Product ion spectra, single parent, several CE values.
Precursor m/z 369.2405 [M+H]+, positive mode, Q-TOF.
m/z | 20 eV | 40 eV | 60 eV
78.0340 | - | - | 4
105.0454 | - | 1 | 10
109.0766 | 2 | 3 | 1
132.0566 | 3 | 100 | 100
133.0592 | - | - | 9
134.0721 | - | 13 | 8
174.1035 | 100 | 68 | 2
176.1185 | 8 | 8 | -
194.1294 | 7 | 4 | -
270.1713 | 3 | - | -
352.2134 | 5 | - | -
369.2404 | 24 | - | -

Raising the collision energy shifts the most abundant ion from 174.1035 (C10H12N3+) to 132.0566 (C7H6N3+).
FRAGMENTS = 174.1035 C10H12N3+, 134.0721 C7H8N3+, 132.0566 C7H6N3+
FORMULA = C20H28N6O
SMILES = CCn1cc(C2OCCCC2NCc2cnc3c(cnn3C(C)C)c2)cn1
NAME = (2R,3S)-2-(1-ethyl-1H-pyrazol-4-yl)-N-{[1-(propan-2-yl)-1H-pyrazolo[3,4-b]pyridin-5-yl]methyl}oxan-3-amine
